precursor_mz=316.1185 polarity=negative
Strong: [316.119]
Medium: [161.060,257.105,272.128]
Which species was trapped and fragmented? [M-H]-. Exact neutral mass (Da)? 317.1263. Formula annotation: C17H19NO5. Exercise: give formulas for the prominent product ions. 272.128 C16H18NO3-; 257.105 C15H15NO3-; 161.060 C10H9O2-. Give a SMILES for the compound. COc1ccc2c(c1)C=C(C(=O)N1CCC(C(=O)O)CC1)CO2. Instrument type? Orbitrap ID-X. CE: NCE 20.
